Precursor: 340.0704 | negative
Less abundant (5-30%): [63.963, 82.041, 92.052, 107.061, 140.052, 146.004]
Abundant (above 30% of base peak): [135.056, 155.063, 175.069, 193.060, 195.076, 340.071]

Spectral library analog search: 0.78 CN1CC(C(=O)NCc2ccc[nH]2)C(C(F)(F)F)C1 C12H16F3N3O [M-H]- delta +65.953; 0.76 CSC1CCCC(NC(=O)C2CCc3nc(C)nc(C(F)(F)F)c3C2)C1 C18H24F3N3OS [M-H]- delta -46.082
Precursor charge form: [M-H]-
Deduce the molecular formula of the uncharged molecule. C10H14F3N5O3S
Single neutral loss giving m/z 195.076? C3H3N3O2S
Putative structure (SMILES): Cn1nncc1S(=O)(=O)NC1CCCN(CC(F)(F)F)C1=O
Instrument: Bruker timsTOF Pro 2
Energy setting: 40 eV
CCS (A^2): 166.5
